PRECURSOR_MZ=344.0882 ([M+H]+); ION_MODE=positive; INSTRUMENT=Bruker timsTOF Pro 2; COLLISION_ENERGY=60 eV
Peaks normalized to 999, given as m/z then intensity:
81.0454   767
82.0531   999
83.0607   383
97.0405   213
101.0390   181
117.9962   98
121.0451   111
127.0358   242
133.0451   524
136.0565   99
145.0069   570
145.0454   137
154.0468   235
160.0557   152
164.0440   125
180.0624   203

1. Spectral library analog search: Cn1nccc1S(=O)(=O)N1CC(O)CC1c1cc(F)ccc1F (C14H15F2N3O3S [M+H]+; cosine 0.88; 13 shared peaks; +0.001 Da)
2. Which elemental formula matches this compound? C14H15F2N3O3S
3. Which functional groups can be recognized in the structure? alcohol, sulfonamide, benzene ring, pyrrolidine, pyrazole, aryl fluoride
4. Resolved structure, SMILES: Cn1cc(S(=O)(=O)N2CC(O)CC2c2cc(F)ccc2F)cn1
